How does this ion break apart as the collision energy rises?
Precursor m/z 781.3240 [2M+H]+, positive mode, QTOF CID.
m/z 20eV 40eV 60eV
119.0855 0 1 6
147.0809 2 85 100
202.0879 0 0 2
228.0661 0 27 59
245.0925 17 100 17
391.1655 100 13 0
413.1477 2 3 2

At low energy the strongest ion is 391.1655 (C23H23N2O4+), but at high energy 147.0809 (C10H11O+) outgrows it.
Fragments: 391.1655 C23H23N2O4+; 245.0925 C13H13N2O3+; 228.0661 C13H10NO3+; 147.0809 C10H11O+
Formula: C23H22N2O4
Name: N-(2-methyl-5-{[(4S)-8-methyl-3,4-dihydro-2H-1-benzopyran-4-yl]carbamoyl}phenyl)furan-2-carboxamide
Smiles: c12cccc(C)c1OCCC2NC(=O)c1ccc(C)c(NC(=O)c2ccco2)c1
